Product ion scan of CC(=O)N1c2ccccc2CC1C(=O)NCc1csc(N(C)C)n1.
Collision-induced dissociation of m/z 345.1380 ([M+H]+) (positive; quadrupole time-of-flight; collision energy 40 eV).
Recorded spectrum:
118.0657 100 C8H8N+
141.0485 65 C6H9N2S+
97.0766 9 C5H9N2+
160.0761 3 C10H10NO+
114.0378 2
91.0548 2 C7H7+
CCS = 179.0
